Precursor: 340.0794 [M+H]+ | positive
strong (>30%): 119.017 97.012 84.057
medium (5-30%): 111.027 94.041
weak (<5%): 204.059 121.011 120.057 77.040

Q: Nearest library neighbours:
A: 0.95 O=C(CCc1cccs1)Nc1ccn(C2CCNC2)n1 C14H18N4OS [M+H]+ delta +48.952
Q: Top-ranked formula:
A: C14H17N3O3S2
Q: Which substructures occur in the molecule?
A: amide; sulfone; thiophene; pyrazole
Q: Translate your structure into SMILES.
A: O=C(CCc1ccsc1)Nc1ccnn1C1CCS(=O)(=O)C1
Q: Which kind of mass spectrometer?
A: Bruker timsTOF Pro 2
Q: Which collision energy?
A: 60 eV
Q: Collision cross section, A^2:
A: 171.6
